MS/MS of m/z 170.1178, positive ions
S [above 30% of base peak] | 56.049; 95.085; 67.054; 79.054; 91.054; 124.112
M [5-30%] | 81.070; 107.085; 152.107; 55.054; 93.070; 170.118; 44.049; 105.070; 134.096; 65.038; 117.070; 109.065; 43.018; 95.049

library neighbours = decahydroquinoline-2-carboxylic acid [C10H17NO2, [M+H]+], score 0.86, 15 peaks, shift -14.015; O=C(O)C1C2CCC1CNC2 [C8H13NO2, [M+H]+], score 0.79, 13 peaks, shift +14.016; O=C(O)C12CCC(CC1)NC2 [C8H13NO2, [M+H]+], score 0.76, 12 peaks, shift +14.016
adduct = [M+H]+
candidate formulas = C9H15NO2 (+1.4 ppm)
formula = C9H15NO2
precursor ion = C9H16NO2+
smiles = O=C(O)C1C2CCCC1CNC2
instrument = Orbitrap ID-X
collision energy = NCE 60
